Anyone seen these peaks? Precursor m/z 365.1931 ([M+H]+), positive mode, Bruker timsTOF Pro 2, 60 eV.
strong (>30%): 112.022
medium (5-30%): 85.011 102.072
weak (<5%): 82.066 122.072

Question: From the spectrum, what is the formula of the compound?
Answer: C17H25FN6S
Question: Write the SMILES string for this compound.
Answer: Cc1ncsc1CN1CC(F)CC1CN(C)Cc1nc(C2CC2)n[nH]1
